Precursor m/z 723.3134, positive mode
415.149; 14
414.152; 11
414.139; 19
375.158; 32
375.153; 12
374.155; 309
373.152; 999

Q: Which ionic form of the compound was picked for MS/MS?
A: [2M+Na]+
Q: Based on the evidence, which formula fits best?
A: C21H22N2O3
Q: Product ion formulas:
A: 373.152 C21H22N2NaO3+
Q: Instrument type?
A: Bruker timsTOF Pro 2
Q: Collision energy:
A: 20/40/60 eV combined
Q: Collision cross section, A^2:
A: 251.6
